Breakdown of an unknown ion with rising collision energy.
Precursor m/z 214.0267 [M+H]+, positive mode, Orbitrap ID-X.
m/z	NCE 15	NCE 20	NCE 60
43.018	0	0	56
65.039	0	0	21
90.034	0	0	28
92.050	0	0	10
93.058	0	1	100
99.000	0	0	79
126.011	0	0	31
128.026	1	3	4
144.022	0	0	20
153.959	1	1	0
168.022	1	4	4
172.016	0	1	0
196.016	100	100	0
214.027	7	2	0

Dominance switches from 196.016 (C9H7ClNO2+) to 93.058 (C6H7N+) across the collision energy range.
FRAGMENTS: 196.016 C9H7ClNO2+; 144.022 C6H7ClNO+; 126.011 C6H5ClN+; 93.058 C6H7N+; 92.050 C6H6N+; 90.034 C6H4N+; 43.018 C2H3O+
FORMULA: C9H8ClNO3
SMILES: CC(=O)Nc1ccc(Cl)c(C(=O)O)c1
NAME: 5-acetamido-2-chlorobenzoic acid
